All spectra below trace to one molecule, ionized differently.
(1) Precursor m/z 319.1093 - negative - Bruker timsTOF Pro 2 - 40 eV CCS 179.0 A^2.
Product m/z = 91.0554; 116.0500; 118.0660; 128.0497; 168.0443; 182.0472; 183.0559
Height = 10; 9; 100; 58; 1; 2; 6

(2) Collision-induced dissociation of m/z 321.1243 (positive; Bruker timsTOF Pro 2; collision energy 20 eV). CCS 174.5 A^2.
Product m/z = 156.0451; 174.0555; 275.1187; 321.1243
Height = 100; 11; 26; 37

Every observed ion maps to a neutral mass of 320.1166 from 319.1093 as [M-H]-; 320.1170 from 321.1243 as [M+H]+.
formula: C19H16N2O3
fragments: from the [M+H]+ precursor, 275.1187 C18H15N2O+, 174.0555 C10H8NO2+, 156.0451 C10H6NO+
smiles: O=C(NC(Cc1ccccc1)C(=O)O)c1cccc2cccnc12
